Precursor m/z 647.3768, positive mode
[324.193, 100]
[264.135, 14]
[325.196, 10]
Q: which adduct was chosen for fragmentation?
[2M+H]+
Formula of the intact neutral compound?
C16H25N3O4
What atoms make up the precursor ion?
C32H51N6O8+
Suggested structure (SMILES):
COC(=O)C1CCc2nnc(C3(OC(C)C)CCOC3)n2CC1
MS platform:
Bruker timsTOF Pro 2
Which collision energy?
40 eV
Collision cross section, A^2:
262.2
